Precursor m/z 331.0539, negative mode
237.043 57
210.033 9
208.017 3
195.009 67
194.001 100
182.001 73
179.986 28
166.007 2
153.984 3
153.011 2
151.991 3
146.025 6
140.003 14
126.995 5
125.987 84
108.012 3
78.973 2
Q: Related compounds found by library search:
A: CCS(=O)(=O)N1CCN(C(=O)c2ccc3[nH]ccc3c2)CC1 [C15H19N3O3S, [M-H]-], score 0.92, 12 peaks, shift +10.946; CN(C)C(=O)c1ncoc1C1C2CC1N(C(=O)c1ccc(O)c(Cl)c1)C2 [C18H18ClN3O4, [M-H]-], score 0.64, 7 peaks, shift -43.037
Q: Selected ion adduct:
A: [M-H]-
Q: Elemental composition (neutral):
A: C13H17ClN2O4S
Q: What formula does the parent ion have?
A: C13H16ClN2O4S-
Q: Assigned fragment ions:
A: 237.043 C11H10ClN2O2-, 210.033 C10H9ClNO2-, 194.001 C9H5ClNO2-, 182.001 C8H5ClNO2-, 179.986 C8H3ClNO2-
Q: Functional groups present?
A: amide; phenol; sulfonamide; benzene ring; piperazine; aryl chloride
Q: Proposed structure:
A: CCS(=O)(=O)N1CCN(C(=O)c2ccc(O)c(Cl)c2)CC1
Q: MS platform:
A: Bruker timsTOF Pro 2
Q: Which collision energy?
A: 60 eV
Q: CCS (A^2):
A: 179.0
